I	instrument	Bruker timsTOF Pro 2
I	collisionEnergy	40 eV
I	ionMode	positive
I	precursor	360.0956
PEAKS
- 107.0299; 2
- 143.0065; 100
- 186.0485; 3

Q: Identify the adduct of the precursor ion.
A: [M+H]+
Q: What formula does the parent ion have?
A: C15H20ClFN3O2S+
Q: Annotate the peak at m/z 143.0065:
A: C7H5ClF+
Q: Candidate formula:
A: C15H19ClFN3O2S
Q: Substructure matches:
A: tertiary amine; nitrile; sulfonamide; benzene ring; piperazine; aryl fluoride; aryl chloride
Q: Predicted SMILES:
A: N#CCCCS(=O)(=O)N1CCN(Cc2ccc(F)cc2Cl)CC1
